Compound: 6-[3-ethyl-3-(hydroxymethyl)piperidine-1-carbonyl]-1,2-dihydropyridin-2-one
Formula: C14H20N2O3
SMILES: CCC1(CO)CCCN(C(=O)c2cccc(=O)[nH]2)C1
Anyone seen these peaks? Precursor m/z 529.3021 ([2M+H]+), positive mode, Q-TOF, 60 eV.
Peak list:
mz,intensity
126.128,100
122.024,81
94.029,64
265.156,36
109.102,21
247.145,19
151.051,17
139.052,9
93.071,5
112.037,5
67.056,4
81.070,3
201.102,3
124.111,3
144.138,2
157.084,2
CCS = 221.6
